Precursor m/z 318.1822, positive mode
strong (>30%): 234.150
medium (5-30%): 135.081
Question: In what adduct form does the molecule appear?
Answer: [M+H]+
Question: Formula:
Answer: C17H23N3O3
Question: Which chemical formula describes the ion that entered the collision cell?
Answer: C17H24N3O3+
Question: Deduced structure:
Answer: COc1ccc(CCN2CCOC(C)C2c2nc(C)no2)cc1
Question: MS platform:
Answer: Bruker timsTOF Pro 2
Question: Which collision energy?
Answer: 20 eV
Question: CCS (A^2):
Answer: 170.3
